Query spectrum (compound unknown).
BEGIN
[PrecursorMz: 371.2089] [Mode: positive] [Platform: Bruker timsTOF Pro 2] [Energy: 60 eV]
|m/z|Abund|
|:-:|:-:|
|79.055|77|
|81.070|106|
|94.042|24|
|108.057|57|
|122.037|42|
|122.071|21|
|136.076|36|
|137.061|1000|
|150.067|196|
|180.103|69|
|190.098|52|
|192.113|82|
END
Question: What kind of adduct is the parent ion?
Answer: [M+H]+
Question: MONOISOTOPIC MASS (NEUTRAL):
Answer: 370.2005
Question: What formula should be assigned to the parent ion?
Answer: C20H27N4O3+
Question: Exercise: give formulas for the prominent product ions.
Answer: 192.113 C10H14N3O+, 150.067 C7H8N3O+, 137.061 C8H9O2+, 81.070 C6H9+, 79.055 C6H7+
Question: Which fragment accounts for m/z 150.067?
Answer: C7H8N3O+
Question: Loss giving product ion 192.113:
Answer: C10H13NO2
Question: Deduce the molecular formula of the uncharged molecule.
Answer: C20H26N4O3
Question: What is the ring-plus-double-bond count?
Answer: 10
Question: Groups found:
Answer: amide, morpholine, pyrrolidine, furan, pyrimidine
Question: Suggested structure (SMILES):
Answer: CCc1oc(C(=O)N2CCOC(c3ccnc(N4CCCC4)n3)C2)cc1C
